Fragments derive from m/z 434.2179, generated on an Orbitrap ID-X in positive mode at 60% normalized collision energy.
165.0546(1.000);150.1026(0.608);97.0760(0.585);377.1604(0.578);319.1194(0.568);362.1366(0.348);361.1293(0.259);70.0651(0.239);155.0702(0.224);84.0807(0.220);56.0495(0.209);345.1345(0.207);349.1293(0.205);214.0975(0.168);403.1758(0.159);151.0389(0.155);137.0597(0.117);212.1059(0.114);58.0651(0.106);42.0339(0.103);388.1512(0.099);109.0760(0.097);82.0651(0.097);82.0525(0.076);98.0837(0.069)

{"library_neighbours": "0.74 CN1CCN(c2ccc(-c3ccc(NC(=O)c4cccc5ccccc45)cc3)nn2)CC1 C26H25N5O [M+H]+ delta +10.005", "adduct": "[M+H]+", "candidate_formulas": "C19H27F4N5O2 (+1.2 ppm), C24H27N5O3 (-1.8 ppm), C17H38ClFN3O2PS (+2.6 ppm), C14H28ClF4N9 (+3.2 ppm); 57 CHNOPSFCl formulas within 5 ppm", "formula": "C24H27N5O3", "fragments": "377.1604 C21H21N4O3+; 362.1366 C20H18N4O3+; 361.1293 C20H17N4O3+; 319.1194 C18H15N4O2+; 165.0546 C9H9O3+; 150.1026 C8H12N3+; 97.0760 C5H9N2+; 70.0651 C4H8N+", "smiles": "COc1cc(OC)cc(C(=O)Nc2ccc(-c3ccc(N4CCN(C)CC4)nn3)cc2)c1"}
